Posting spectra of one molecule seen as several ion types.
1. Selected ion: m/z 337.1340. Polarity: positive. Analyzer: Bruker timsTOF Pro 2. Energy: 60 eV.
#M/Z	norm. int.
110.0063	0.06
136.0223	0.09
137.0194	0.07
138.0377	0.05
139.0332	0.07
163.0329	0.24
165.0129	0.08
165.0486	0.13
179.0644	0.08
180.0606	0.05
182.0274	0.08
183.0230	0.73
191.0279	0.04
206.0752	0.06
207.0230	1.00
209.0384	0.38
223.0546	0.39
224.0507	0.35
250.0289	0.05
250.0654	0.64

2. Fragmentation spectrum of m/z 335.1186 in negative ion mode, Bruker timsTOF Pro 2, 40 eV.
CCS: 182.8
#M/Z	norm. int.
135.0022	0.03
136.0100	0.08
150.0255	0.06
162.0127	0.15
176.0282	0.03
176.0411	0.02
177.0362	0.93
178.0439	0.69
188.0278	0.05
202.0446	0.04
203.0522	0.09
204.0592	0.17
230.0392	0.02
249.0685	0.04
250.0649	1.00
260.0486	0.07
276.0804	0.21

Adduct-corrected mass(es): 336.1267 from 337.1340 as [M+H]+, 336.1259 from 335.1186 as [M-H]-.
{"formula": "C15H20N4O3S", "fragments": "from the [M+H]+ precursor, 250.0654 C11H12N3O2S+; 224.0507 C9H10N3O2S+; 223.0546 C10H11N2O2S+; 209.0384 C9H9N2O2S+; 207.0230 C9H7N2O2S+", "smiles": "CCOC(=O)c1sc2nc(C)nc(NC(C)CC(N)=O)c2c1C"}
